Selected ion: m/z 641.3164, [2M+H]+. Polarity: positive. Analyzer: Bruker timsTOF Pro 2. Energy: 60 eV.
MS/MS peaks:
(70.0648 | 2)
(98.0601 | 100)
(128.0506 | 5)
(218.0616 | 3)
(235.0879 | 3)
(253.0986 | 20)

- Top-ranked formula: C17H21FN2O3
- Peak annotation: 253.0986 C12H14FN2O3+, 235.0879 C12H12FN2O2+, 128.0506 C6H7FNO+, 98.0601 C5H8NO+
- Please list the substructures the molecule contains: amide; lactam; benzene ring; aryl fluoride
- Structure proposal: O=C1CCCC(C(=O)Nc2ccc(F)cc2OC2CCCC2)N1
- What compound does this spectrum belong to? (2R)-N-[2-(cyclopentyloxy)-4-fluorophenyl]-6-oxopiperidine-2-carboxamide
